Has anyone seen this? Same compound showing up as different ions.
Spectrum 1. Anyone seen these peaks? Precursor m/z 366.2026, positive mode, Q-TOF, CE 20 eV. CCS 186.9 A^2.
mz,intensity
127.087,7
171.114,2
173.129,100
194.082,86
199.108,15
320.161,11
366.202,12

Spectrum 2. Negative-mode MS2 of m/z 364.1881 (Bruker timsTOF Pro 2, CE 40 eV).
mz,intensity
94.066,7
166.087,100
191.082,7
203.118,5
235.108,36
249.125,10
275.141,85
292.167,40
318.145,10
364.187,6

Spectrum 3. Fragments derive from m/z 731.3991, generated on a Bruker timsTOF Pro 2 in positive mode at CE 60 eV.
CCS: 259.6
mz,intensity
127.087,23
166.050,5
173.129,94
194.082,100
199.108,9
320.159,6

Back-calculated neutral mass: 365.1953 from 366.2026 as [M+H]+, 365.1954 from 364.1881 as [M-H]-, 365.1959 from 731.3991 as [2M+H]+.
Question: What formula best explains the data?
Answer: C18H27N3O5
Question: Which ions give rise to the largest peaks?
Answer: from the [M-H]- precursor, 318.145 C16H20N3O4-; 292.167 C15H22N3O3-; 275.141 C15H19N2O3-; 235.108 C12H15N2O3-; 166.087 C9H12NO2-
Question: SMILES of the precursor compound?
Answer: O(CC)C(=O)N1CCCN(C(=O)c2[nH]c(C)c(C(=O)OCC)c2C)CC1
Question: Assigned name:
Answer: ethyl 4-[4-(ethoxycarbonyl)-3,5-dimethyl-1H-pyrrole-2-carbonyl]-1,4-diazepane-1-carboxylate
